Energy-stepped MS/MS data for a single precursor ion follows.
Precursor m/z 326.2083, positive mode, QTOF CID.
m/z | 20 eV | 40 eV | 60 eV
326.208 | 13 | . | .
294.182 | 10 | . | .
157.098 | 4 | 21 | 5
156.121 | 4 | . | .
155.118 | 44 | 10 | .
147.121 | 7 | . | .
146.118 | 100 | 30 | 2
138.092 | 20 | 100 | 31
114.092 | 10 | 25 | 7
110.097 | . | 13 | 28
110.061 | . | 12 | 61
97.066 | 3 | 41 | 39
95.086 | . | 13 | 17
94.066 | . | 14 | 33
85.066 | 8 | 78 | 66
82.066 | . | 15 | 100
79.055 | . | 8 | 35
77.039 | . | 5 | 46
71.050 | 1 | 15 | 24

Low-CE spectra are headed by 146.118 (C7H16NO2+); high-CE spectra are headed by 82.066 (C5H8N+).
Q: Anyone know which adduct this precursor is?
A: [M+H]+
Q: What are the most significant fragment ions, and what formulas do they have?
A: 157.098 C7H13N2O2+; 155.118 C8H15N2O+; 146.118 C7H16NO2+; 138.092 C8H12NO+; 114.092 C6H12NO+; 110.097 C7H12N+; 110.061 C6H8NO+; 97.066 C6H9O+
Q: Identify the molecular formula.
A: C16H27N3O4
Q: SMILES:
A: COCC(NC(=O)NC1CCC(=O)NC12CCC2)C1CCCO1
